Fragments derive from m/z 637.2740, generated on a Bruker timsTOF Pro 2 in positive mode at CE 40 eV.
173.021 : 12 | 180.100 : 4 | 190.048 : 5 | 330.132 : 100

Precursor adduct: [2M+Na]+
What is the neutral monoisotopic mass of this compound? 307.1420
Which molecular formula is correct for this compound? C16H21NO5
Translate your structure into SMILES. COc1cccc(C(=O)NC2(CC(=O)O)CCCCC2)c1O
